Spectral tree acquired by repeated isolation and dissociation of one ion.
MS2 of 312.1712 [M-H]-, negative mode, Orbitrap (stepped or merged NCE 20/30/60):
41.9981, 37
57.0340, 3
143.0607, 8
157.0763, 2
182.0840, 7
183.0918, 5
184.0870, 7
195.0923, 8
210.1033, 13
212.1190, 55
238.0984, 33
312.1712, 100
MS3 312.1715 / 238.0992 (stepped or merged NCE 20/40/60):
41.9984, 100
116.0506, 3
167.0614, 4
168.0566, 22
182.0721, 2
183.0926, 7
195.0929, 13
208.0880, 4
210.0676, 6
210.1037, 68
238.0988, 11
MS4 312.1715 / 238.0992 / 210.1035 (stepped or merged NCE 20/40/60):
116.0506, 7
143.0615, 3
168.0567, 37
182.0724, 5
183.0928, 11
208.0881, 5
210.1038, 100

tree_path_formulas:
C18H22N3O2-, minus C4H10O gives C14H12N3O-, minus CO gives C13H12N3-
Elemental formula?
C18H23N3O2
Structure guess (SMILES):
CC(C)(C)OC(=O)N1CCCC1c1ncc(-c2ccccc2)[nH]1
